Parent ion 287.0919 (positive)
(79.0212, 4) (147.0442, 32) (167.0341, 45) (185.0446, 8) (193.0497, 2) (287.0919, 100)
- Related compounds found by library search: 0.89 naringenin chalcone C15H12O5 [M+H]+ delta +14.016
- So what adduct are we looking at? [M+H]+
- Possible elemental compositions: C7H16F2N6S2 (+0.1 ppm), C10H20Cl2N2O3 (-1.7 ppm), C16H14O5 (+1.7 ppm), C14H16F2O2S (+2.5 ppm), C11H15ClN4O3 (+4.7 ppm); 19 CHNOPSFCl formulas within 5 ppm
- Elemental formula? C16H14O5
- Which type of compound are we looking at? Phenylpropanoids and polyketides > Flavonoids > O-methylated flavonoids
- Biosynthetic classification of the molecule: Shikimates and Phenylpropanoids > Flavonoids
- What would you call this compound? Sakuranetin
- Structure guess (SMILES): COc1cc(O)c2c(c1)OC(c1ccc(O)cc1)CC2=O
- Reported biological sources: Piper crassinervium, Populus tremuloides and others
- Which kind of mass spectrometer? Orbitrap ID-X
- Which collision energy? 20% (normalized)
